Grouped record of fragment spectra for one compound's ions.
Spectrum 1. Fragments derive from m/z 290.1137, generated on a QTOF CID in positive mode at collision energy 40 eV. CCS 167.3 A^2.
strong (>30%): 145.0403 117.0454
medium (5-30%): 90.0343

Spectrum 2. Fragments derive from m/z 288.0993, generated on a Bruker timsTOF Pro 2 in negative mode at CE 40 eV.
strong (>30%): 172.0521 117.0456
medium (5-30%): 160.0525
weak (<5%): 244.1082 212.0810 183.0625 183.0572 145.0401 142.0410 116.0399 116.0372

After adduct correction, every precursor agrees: 289.1064 from 290.1137 as [M+H]+, 289.1066 from 288.0993 as [M-H]-.
{"formula": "C14H15N3O4", "fragments": "from the [M-H]- precursor, 172.0521 C9H6N3O-, 160.0525 C8H6N3O-, 117.0456 C7H5N2-, 116.0372 C4H6NO3-", "smiles": "COC1(C(=O)O)CCN(C(=O)c2ccc3[nH]ncc3c2)C1", "name": "1-(1H-indazole-5-carbonyl)-3-methoxypyrrolidine-3-carboxylic acid"}
